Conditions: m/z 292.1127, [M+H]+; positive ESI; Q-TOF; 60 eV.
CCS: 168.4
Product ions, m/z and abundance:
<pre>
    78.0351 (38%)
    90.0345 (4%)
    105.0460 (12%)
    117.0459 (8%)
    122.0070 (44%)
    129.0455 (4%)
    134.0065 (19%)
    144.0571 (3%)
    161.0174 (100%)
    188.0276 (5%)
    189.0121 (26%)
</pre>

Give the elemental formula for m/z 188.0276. C9H6N3S+
Molecular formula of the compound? C14H17N3O2S
Identify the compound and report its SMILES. CCC(CCO)NC(=O)c1csc(-c2ccccn2)n1
